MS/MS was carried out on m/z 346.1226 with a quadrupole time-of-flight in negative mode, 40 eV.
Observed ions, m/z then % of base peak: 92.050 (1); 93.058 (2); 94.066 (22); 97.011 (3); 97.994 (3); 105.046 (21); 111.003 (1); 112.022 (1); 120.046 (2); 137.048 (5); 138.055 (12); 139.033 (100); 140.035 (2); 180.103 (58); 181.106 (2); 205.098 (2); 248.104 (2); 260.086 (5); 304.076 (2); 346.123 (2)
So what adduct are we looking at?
[M-H]-
Monoisotopic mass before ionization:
347.1304
MolecularFormula:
C17H21N3O3S
Any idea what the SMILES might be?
Cc1[nH]c(C(=O)Nc2nc(C3CC3)cs2)c(C)c1C(=O)OC(C)C
